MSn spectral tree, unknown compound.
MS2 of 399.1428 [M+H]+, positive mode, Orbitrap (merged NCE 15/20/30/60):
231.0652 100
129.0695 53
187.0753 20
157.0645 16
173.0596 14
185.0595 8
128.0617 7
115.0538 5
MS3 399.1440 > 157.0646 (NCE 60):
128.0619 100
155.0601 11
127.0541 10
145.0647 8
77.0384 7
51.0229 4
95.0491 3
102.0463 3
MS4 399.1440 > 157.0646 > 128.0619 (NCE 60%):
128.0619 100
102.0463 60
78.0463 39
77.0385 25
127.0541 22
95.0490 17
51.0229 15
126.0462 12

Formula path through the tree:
C22H23O7+ -(C11H14O6)-> C11H9O+ -(CHO)-> C10H8+
1. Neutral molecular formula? C22H22O7
2. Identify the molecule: Deoxypodophyllotoxin
3. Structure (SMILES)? COc1cc(C2c3cc4c(cc3CC3COC(=O)C32)OCO4)cc(OC)c1OC
4. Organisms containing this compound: Anthriscus sylvestris, Podophyllum peltatum, Sinopodophyllum hexandrum, among others
